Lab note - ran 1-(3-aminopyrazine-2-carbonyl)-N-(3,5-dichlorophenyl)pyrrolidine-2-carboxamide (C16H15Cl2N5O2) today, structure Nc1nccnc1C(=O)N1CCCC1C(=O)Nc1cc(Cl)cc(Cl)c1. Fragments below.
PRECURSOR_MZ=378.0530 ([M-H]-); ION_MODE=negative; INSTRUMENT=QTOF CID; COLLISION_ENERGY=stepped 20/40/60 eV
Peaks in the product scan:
# intense [> 30 %]
159.973 [C6H4Cl2N-], 217.073 [C10H9N4O2-]
# moderate [5–30 %]
161.047 [C7H5N4O-], 378.052 [C16H14Cl2N5O2-]
# faint [≤ 5 %]
133.028, 174.067 [C9H8N3O-], 257.026 [C11H11Cl2N2O-]
Collision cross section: 197.0
